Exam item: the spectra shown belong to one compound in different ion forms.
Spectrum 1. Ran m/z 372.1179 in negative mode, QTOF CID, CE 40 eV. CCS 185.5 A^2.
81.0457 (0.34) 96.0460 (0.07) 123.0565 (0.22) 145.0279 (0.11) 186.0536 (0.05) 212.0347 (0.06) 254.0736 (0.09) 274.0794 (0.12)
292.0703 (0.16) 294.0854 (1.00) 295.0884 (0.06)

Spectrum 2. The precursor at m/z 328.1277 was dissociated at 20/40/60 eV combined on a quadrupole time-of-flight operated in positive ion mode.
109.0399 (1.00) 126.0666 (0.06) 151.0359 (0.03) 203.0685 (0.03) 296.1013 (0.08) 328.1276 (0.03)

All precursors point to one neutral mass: 327.1197 from 372.1179 as [M+HCOO]-; 327.1204 from 328.1277 as [M+H]+.
- Which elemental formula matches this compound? C15H16F3N3O2
- Determine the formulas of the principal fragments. from the [M+H]+ precursor, 296.1013 C14H13F3N3O+; 126.0666 C5H8N3O+; 109.0399 C5H5N2O+
- Best-matching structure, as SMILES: COCC(NC(=O)c1cnn(C)c1)c1cccc(C(F)(F)F)c1
- Molecule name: N-{2-methoxy-1-[3-(trifluoromethyl)phenyl]ethyl}-1-methyl-1H-pyrazole-4-carboxamide
